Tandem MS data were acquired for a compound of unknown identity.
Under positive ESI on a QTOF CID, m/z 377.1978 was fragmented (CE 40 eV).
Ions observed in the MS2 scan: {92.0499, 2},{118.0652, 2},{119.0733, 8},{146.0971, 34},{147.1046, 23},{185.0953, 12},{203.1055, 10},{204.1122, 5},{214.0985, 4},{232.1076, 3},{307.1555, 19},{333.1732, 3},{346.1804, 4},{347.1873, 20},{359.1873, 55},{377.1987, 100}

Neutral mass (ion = [M+H]+): 377.1978 - 1.0073 = 376.1905 Da.
Mass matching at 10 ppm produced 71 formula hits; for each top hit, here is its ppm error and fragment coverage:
C14H26ClFN8O +0.8 ppm, 97%
C22H24N4O2 +1.6 ppm, 97%
C12H22F2N10O2 +2.7 ppm, 98%
C17H24F4N4O +5.0 ppm, 96%
C15H21FN10O +5.7 ppm, 98%
Candidate C22H24N4O2 preferred (+1.6 ppm, RDBE 13); candidates such as C12H22F2N10O2 achieve the same coverage only with more heteroatom kinds.
Main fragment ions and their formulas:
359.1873 C22H23N4O+, loss of water (H2O)
347.1873 C21H23N4O+, loss of formaldehyde (CH2O)
307.1555 C18H19N4O+, loss of C4H6O
204.1122 C11H14N3O+, loss of C11H11NO
147.1046 C10H13N+, loss of C12H12N3O2
146.0971 C10H12N+, loss of C12H13N3O2
119.0733 C8H9N+, loss of C14H16N3O2
Fragment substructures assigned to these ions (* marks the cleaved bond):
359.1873 *CCCC(*)c1nc2cc(NC(=O)C3(c4cccnc4)CCCC3)ccc2[nH]1
347.1873 *CCC(*)c1nc2cc(NC(=O)C3(c4cccnc4)CCCC3)ccc2[nH]1
307.1555 *c1nc2cc(NC(=O)C3(c4cccnc4)CCCC3)ccc2[nH]1
204.1122 *Nc1ccc2[nH]c(C3CCCO3)nc2c1
Which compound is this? N-[2-(oxolan-2-yl)-1H-1,3-benzodiazol-5-yl]-1-(pyridin-3-yl)cyclopentane-1-carboxamide, C22H24N4O2, SMILES C1(C(=O)Nc2ccc3[nH]c(C4CCCO4)nc3c2)(c2cccnc2)CCCC1.
